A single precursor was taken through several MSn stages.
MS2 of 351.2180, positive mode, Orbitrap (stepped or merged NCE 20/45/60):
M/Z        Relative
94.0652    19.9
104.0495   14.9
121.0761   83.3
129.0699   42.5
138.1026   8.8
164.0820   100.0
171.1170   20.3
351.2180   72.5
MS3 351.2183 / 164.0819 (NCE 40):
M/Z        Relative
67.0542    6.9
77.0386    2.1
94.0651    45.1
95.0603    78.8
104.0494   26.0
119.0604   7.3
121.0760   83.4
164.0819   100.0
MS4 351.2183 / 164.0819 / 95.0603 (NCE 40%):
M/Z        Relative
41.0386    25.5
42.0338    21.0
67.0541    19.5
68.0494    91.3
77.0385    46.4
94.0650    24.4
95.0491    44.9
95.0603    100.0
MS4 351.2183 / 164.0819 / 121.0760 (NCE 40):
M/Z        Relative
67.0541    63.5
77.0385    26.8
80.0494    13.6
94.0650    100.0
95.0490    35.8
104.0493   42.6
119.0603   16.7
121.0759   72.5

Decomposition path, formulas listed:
C21H27N4O+, minus C13H17N gives C8H10N3O+, minus C3H3NO gives C5H7N2+
C21H27N4O+, minus C13H17N gives C8H10N3O+, minus CHNO gives C7H9N2+
ADDUCT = [M+H]+
FORMULA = C21H26N4O
SMILES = C12CCC(Cc3ccccc3C1)C2NC(=O)NC1CCc2nc[nH]c2C1
